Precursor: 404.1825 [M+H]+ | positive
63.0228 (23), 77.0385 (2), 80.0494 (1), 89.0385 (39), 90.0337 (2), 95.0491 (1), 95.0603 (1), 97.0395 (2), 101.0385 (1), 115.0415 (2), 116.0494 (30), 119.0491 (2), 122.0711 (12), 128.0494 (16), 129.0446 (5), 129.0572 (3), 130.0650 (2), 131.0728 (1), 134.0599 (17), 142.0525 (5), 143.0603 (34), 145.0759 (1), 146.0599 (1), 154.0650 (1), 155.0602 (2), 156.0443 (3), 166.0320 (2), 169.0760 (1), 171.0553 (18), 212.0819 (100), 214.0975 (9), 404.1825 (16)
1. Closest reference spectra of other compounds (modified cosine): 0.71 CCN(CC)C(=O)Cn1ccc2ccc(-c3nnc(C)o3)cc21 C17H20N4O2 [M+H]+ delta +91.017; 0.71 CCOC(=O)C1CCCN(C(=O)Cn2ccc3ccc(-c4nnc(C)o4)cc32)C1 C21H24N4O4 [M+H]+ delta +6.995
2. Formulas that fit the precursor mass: C15H28F3N3O4S (-0.1 ppm), C21H21N7O2 (-1.1 ppm), C18H30FN3O2S2 (-2.8 ppm); 55 CHNOPSFCl formulas within 5 ppm
3. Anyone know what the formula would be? C21H21N7O2
4. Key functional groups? amide, benzene ring, indole, piperazine, pyrimidine
5. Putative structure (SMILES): Cc1nnc(-c2ccc3ccn(CC(=O)N4CCN(c5ncccn5)CC4)c3c2)o1
6. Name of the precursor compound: 2-[6-(5-METHYL-1,3,4-OXADIAZOL-2-YL)-1H-INDOL-1-YL]-1-[4-(PYRIMIDIN-2-YL)PIPERAZIN-1-YL]ETHAN-1-ONE
7. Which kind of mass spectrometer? Orbitrap ID-X, MSn scans merged into one pseudo-MS2
8. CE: merged NCE 20/40/45/60
